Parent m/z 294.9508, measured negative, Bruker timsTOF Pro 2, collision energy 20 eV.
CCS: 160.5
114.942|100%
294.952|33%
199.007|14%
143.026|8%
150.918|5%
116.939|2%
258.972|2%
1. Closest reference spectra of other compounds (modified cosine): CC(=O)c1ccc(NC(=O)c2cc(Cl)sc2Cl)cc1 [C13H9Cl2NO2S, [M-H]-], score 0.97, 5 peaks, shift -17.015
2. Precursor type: [M-H]-
3. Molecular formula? C12H6Cl2N2OS
4. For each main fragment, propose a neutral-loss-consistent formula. 150.918 C4HCl2S-, 143.026 C8H3N2O-, 114.942 C4ClS-
5. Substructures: amide, nitrile, benzene ring, thiophene, aryl chloride
6. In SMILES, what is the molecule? N#Cc1cccc(NC(=O)c2cc(Cl)sc2Cl)c1
